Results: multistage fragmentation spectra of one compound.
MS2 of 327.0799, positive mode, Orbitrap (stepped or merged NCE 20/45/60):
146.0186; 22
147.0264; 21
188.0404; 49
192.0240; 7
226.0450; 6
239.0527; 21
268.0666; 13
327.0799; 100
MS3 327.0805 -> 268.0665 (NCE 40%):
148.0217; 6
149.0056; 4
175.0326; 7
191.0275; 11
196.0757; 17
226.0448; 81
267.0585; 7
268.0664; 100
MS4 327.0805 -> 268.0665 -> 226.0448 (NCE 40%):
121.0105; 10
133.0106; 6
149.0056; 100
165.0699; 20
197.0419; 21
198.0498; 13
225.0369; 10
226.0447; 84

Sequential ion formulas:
C17H15N2O3S+ -(C2H3O2)-> C15H12N2OS+ -(CH2N2)-> C14H10OS+
adduct: [M+H]+
formula: C17H14N2O3S
smiles: C(C(=O)O)c1sc(N)nc1-c1ccc(Oc2ccccc2)cc1
